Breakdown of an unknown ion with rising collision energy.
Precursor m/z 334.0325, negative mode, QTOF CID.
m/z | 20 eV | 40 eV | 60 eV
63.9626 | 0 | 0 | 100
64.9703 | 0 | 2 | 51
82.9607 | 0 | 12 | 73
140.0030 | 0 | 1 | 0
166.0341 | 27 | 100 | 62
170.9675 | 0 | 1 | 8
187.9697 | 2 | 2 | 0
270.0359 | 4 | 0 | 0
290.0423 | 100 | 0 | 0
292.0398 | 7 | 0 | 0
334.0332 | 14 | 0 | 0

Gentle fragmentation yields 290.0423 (C12H14ClFNO2S-) as the main ion, while stronger fragmentation makes 63.9626 (O2S-) the main ion.
Adduct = [M-H]-
Fragments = 290.0423 C12H14ClFNO2S-, 166.0341 C5H9FNO2S-, 64.9703 HO2S-, 63.9626 O2S-
Formula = C13H15ClFNO4S
Smiles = Cc1c(Cl)cc(S(=O)(=O)N2CCCC(F)C2)cc1C(=O)O
Name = 3-chloro-5-[(3-fluoropiperidin-1-yl)sulfonyl]-2-methylbenzoic acid
